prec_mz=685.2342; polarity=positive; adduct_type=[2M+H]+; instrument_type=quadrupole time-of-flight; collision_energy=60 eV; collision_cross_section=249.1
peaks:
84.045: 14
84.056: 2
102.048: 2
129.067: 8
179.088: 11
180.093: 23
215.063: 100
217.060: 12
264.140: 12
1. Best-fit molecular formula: C19H19ClN2O2
2. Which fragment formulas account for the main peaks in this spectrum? 264.140 C18H18NO+; 215.063 C14H12Cl+; 180.093 C14H12+; 129.067 C5H9N2O2+; 84.045 C4H6NO+
3. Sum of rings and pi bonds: 11
4. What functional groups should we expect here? amide, lactam, benzene ring, aryl chloride
5. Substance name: N-[2-(4-chlorophenyl)-1-phenylethyl]-5-oxopyrrolidine-2-carboxamide
6. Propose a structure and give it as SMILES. O=C1CCC(C(=O)NC(Cc2ccc(Cl)cc2)c2ccccc2)N1
